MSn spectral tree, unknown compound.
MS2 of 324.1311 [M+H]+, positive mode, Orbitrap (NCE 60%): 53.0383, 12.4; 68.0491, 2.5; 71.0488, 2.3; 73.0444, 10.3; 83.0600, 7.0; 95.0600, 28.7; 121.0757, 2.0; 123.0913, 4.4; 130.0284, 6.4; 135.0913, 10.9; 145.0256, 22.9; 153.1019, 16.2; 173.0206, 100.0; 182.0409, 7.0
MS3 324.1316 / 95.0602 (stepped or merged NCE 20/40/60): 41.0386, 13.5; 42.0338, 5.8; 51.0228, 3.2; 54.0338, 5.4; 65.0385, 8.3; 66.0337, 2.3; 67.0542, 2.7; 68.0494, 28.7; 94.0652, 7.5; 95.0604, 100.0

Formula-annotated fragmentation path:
C16H17F3N3O+, minus C11H10F3NO gives C5H7N2+
FORMULA	C16H16F3N3O
SMILES	Cc1cnn(CC2CN(C(=O)c3ccccc3C(F)(F)F)C2)c1
